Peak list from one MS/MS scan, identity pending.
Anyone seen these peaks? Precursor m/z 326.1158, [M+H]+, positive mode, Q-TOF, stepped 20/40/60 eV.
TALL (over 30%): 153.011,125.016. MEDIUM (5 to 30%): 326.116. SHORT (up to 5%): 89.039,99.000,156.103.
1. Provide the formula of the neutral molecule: C16H20ClNO4
2. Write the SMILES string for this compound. OC(=O)CC1(CNC(=O)c2ccc(Cl)c(C)c2)CCOCC1
